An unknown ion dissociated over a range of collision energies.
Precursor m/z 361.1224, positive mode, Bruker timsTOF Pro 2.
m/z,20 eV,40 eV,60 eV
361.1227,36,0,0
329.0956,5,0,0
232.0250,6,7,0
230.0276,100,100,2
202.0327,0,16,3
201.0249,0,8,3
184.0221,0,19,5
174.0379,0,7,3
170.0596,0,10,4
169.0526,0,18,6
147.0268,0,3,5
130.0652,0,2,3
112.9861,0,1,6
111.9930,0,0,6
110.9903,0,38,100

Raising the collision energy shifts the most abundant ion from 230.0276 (C12H8NO2S+) to 110.9903 (C5H3OS+).
ADDUCT	[M+H]+
FRAGMENTS	230.0276 C12H8NO2S+; 202.0327 C11H8NOS+; 184.0221 C11H6NS+; 170.0596 C11H8NO+; 110.9903 C5H3OS+
FORMULA	C18H20N2O4S
SMILES	C1CN(C(=O)c2cccc(NC(=O)c3cccs3)c2)CC(COC)O1
NAME	N-{3-[2-(methoxymethyl)morpholine-4-carbonyl]phenyl}thiophene-2-carboxamide
